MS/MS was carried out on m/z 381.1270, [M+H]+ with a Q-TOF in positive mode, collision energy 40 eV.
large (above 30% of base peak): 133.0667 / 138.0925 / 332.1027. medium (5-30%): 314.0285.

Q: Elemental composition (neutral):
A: C21H20N2O3S
Q: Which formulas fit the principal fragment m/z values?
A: 138.0925 C8H12NO+
Q: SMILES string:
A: O=C(CC1CCOc2ccccc21)Nc1cccc(OCc2cscn2)c1
Q: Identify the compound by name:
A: 2-(3,4-dihydro-2H-1-benzopyran-4-yl)-N-{3-[(1,3-thiazol-4-yl)methoxy]phenyl}acetamide
